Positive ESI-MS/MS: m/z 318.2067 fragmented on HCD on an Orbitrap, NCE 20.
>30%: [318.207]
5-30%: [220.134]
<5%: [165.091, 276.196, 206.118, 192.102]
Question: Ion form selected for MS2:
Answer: [M+H]+
Question: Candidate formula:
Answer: C19H27NO3
Question: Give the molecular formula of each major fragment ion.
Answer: 276.196 C17H26NO2+; 220.134 C13H18NO2+; 165.091 C10H13O2+
Question: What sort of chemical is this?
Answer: Organoheterocyclic compounds / Tetrahydroisoquinolines
Question: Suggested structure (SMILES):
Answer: COc1cc2c(cc1OC)C1CC(=O)C(CC(C)C)CN1CC2
